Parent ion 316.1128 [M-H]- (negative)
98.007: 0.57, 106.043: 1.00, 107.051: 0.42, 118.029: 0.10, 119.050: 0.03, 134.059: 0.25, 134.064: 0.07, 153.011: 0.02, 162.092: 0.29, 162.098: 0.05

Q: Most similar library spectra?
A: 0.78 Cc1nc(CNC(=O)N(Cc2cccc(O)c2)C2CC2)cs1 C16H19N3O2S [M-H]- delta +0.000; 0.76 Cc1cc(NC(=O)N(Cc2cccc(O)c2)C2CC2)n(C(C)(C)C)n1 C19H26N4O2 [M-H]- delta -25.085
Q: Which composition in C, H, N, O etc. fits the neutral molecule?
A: C16H19N3O2S
Q: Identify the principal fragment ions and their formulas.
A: 162.092 C10H12NO-; 107.051 C7H7O-; 98.007 C4H4NS-
Q: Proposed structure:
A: C(NC(=O)N(Cc1cccc(O)c1)C1CC1)c1nc(C)cs1
Q: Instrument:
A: Bruker timsTOF Pro 2
Q: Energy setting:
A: 40 eV
Q: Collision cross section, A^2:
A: 178.2
